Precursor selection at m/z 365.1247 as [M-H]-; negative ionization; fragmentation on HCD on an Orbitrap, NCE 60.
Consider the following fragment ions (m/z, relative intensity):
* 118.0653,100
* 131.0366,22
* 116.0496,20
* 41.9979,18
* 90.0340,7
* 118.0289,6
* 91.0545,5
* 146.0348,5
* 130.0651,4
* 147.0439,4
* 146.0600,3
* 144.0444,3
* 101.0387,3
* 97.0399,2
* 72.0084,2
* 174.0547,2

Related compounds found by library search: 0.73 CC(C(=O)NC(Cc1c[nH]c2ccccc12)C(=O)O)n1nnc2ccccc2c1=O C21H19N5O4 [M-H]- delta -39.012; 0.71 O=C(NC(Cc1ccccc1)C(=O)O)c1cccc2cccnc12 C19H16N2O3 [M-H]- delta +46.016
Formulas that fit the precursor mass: C19H18N4O4 (-2.3 ppm), C11H20ClFN8O3 (-3.0 ppm), C12H23F4N2O4P (-3.2 ppm), C13H24Cl2N6O2 (-4.9 ppm); 50 CHNOPSFCl formulas within 5 ppm
Empirical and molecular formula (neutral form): C19H18N4O4
Are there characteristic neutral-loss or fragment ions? 41.9979 = cyanate
Propose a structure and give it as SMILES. CC(C(=O)NC(Cc1ccccc1)C(=O)O)n1nnc2ccccc2c1=O
